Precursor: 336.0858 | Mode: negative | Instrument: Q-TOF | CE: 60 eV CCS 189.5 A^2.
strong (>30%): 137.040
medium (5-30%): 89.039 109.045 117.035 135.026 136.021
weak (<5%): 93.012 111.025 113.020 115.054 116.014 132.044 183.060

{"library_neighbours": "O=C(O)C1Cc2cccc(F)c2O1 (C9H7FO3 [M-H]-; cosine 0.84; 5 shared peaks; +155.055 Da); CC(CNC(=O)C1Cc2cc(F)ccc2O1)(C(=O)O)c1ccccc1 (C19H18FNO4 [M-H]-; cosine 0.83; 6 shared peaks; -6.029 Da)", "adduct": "[M-H]-", "formula": "C17H14F3NO3", "rdbe": "10", "smiles": "Cc1cc(F)cc(C(=O)NC(CC(=O)O)c2ccc(F)cc2F)c1"}
